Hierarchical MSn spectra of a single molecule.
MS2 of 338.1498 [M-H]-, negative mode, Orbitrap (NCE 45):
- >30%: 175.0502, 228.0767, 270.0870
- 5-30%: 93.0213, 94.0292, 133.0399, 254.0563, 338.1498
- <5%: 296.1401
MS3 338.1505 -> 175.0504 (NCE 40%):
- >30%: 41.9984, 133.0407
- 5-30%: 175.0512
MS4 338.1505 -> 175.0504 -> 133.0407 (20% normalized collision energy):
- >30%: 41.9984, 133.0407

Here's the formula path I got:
C19H20N3O3- -(C10H13NO)-> C9H7N2O2- -(C2H2O)-> C7H5N2O-
{"formula": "C19H21N3O3", "smiles": "C1(Oc2cc(C(=O)Nc3cccc(NC(C)=O)c3)ccn2)CCCC1"}
